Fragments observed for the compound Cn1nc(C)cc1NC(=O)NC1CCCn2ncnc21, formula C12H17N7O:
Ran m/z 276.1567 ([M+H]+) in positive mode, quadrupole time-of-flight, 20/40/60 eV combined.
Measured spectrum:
95.0608 2 C5H7N2+
110.0713 4 C5H8N3+
112.0872 7 C5H10N3+
122.0719 25 C6H8N3+
138.0670 100 C6H8N3O+
139.0980 21 C6H11N4+
165.0787 6 C7H9N4O+
276.1532 3
